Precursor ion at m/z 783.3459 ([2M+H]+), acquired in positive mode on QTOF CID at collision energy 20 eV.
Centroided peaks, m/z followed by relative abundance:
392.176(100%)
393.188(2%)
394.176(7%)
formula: C18H25N5O3S
